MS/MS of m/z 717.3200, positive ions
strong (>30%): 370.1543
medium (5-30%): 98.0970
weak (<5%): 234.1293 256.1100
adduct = [2M+Na]+
neutral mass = 347.1645
formula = C18H22FN3O3
fragments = 370.1543 C18H22FN3NaO3+; 98.0970 C6H12N+
smiles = COCc1nc(C2CCCCCN2C(=O)Cc2cccc(F)c2)no1
instrument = Bruker timsTOF Pro 2
collision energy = stepped 20/40/60 eV
ccs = 251.3
